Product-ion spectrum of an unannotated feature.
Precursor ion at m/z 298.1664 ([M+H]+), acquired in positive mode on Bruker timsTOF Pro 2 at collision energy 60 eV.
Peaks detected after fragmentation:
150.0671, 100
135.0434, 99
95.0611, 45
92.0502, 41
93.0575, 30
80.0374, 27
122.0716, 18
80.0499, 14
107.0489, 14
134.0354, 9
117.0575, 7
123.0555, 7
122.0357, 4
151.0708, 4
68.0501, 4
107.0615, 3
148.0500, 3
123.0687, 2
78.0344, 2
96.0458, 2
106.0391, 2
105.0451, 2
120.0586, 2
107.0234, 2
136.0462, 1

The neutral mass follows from [M+H]+ as 298.1664 - 1.0073 = 297.1591 Da.
Candidate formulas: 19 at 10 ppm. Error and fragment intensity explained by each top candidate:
C16H19N5O +0.5 ppm, 97%
C13H20FN5O2 -3.3 ppm, 98%
C14H24N3O2P -5.0 ppm, 97%
C15H24ClN3O -5.6 ppm, 95%
Fragment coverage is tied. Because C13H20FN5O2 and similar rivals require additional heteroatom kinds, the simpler C16H19N5O is chosen (+0.5 ppm; RDBE 10).
The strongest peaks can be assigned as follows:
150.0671 C7H8N3O+, loss of C9H12N2
135.0434 C6H5N3O+, loss of C10H15N2
134.0354 C6H4N3O+, loss of C10H16N2
122.0716 C6H8N3+, loss of C10H12N2O
95.0611 C5H7N2+, loss of C11H13N3O
93.0575 C6H7N+, loss of C10H13N4O
92.0502 C6H6N+, loss of C10H14N4O
80.0499 C5H6N+, loss of C11H14N4O
80.0374 C4H4N2+, loss of C12H16N3O
Structure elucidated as CCc1ncc(NC(=O)N(Cc2ccccn2)C2CC2)cn1; its formula is C16H19N5O.
